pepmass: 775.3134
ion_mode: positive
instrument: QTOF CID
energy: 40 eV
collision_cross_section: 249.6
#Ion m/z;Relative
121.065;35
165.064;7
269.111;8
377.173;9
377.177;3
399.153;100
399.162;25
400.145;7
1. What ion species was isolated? [2M+Na]+
2. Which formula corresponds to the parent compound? C19H24N2O6
3. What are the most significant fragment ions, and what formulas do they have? 399.153 C19H24N2NaO6+; 165.064 C6H10N2NaO2+; 121.065 C8H9O+
4. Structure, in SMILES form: COc1ccc(CN2CC(C(=O)N3CCOC(CC(=O)O)C3)CC2=O)cc1
